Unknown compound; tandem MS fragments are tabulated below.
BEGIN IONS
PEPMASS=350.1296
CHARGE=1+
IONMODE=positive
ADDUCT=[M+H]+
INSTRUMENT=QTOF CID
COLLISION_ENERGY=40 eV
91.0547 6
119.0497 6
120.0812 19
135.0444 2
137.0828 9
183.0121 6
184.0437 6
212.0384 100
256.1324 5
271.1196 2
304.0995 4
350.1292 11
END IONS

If [M+H]+ is correct, the neutral compound is 350.1296 - 1.0073 = 349.1223 Da.
Of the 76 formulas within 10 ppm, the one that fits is C15H19N5O3S (+4.2 ppm, RDBE 9).
Sub-formulas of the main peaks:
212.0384 C9H10NO3S+, loss of C6H10N4
184.0437 C8H10NO2S+, loss of C7H10N4O
183.0121 C8H7O3S+, loss of C7H13N5
137.0828 C6H9N4+, loss of C9H11NO3S
120.0812 C8H10N+, loss of C7H10N4O3S
119.0497 C8H7O+, loss of C7H13N5O2S
91.0547 C7H7+, loss of C8H13N5O3S
These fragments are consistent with N,4-dimethyl-3-{3-methyl-5H,6H,7H,8H-[1,2,4]triazolo[4,3-a]pyrazine-7-carbonyl}benzene-1-sulfonamide, C15H19N5O3S (CNS(=O)(=O)c1ccc(C)c(C(=O)N2CCn3c(C)nnc3C2)c1).
